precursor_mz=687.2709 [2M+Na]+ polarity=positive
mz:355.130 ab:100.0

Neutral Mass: 332.1404
Formula: C17H21ClN4O
Fragments: 355.130 C17H21ClN4NaO+
Rdbe: 9
Instrument: Bruker timsTOF Pro 2
Collision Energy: 20 eV
Ccs: 250.0
